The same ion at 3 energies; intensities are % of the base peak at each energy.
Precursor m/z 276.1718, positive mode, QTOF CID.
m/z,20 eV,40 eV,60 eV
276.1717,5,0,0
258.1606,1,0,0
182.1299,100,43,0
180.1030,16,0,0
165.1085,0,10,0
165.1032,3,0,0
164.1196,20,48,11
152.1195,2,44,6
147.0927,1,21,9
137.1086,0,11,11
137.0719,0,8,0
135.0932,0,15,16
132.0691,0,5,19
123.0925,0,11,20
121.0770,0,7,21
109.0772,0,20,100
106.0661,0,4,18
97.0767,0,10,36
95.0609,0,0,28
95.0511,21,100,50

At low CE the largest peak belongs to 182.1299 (C9H16N3O+); by high CE, 109.0772 (C6H9N2+) is largest.
Question: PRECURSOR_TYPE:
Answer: [M+H]+
Question: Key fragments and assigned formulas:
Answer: 182.1299 C9H16N3O+; 180.1030 C10H14NO2+; 164.1196 C9H14N3+; 152.1195 C8H14N3+; 147.0927 C9H11N2+; 137.1086 C8H13N2+; 135.0932 C8H11N2+; 132.0691 C8H8N2+
Question: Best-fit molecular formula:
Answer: C15H21N3O2
Question: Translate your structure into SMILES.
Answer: Cc1c(C2OCCC2NC(=O)C=C2CCC2)cnn1C
